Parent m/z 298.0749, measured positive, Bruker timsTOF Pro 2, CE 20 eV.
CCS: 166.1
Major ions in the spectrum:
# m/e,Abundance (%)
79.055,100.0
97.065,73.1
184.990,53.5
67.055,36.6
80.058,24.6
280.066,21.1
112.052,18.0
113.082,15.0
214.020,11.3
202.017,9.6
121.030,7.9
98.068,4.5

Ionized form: [M+H]+. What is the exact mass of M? 297.0671. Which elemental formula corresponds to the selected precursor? C13H16NO5S+. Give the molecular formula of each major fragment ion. 280.066 C13H14NO4S+, 214.020 C8H8NO4S+, 202.017 C7H8NO4S+, 184.990 C7H5O4S+, 121.030 C7H5O2+, 97.065 C6H9O+, 79.055 C6H7+, 67.055 C5H7+. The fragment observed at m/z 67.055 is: C5H7+. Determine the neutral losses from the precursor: H2O (water) to 280.066. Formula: C13H15NO5S. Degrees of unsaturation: 7. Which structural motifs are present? carboxylic acid, sulfonamide, benzene ring. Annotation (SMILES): O=C(O)c1ccc(S(=O)(=O)NC2CC3CCC2O3)cc1. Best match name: rac-4-{[(1R,2S,4S)-7-oxabicyclo[2.2.1]heptan-2-yl]sulfamoyl}benzoic acid.
